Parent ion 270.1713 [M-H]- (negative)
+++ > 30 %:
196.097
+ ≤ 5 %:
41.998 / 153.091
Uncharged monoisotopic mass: 271.1784
Which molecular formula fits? C14H25NO4
Can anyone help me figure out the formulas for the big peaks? 41.998 CNO-
Inferred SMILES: CC(C)(C)OC(=O)NC(CC1CCCCC1)C(=O)O
Exam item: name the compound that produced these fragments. Boc-dl-cha-oh
Instrument: Orbitrap ID-X
CE: NCE 20%
